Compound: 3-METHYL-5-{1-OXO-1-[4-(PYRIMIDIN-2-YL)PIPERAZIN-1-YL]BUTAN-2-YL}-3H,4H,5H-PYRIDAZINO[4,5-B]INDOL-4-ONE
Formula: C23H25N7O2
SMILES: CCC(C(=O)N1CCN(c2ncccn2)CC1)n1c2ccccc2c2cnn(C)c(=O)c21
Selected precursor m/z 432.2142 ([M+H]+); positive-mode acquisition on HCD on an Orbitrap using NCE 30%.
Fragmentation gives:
strong (>30%): 240.113 [C14H14N3O+]
medium (5-30%): 268.108 [C15H14N3O2+] 278.090
weak (<5%): 173.020
